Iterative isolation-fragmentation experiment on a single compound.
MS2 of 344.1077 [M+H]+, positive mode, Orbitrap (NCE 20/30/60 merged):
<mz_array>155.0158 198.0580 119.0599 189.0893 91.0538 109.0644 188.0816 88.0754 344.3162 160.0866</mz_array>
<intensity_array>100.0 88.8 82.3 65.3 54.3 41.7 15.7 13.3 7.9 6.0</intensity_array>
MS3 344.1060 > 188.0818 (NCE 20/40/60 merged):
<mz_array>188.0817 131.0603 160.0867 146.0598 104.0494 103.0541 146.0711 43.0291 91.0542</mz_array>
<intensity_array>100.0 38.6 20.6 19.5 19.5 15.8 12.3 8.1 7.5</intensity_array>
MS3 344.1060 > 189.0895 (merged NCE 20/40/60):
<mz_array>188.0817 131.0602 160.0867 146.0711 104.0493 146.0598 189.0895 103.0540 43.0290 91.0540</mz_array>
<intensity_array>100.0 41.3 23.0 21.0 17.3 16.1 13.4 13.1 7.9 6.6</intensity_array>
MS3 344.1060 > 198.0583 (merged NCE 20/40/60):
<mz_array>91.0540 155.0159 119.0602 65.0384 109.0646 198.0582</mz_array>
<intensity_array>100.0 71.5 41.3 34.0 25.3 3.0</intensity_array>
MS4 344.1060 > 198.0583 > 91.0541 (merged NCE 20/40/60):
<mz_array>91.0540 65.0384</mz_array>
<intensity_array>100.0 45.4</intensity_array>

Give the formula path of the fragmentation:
C17H18N3O3S+ -(C7H8O2S)-> C10H10N3O+
C17H18N3O3S+ -(C7H7O2S)-> C10H11N3O+
C17H18N3O3S+ -(C8H6N2O)-> C9H12NO2S+ -(C2H5NO2S)-> C7H7+
1. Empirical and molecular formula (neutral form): C17H17N3O3S
2. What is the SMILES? c1(-c2noc(CN(C)S(=O)(=O)c3ccc(C)cc3)n2)ccccc1
